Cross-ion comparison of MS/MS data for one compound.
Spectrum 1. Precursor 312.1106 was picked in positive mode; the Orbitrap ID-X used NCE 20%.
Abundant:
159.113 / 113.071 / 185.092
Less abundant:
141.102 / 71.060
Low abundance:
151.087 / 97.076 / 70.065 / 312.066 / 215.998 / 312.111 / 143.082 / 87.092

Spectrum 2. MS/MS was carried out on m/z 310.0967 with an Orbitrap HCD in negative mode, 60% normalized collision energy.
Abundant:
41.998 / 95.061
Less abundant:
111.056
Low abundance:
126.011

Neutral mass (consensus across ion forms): 311.1033 from 312.1106 as [M+H]+, 311.1040 from 310.0967 as [M-H]-
formula: C14H18ClN3O3
fragments: from the [M-H]- precursor, 126.011 C6H5ClN-, 111.056 C5H7N2O-, 95.061 C5H7N2-, 41.998 CNO-
smiles: CCOC(=O)N1CCN(C(=O)Nc2cccc(Cl)c2)CC1
name: ethyl 4-[(3-chlorophenyl)carbamoyl]piperazine-1-carboxylate
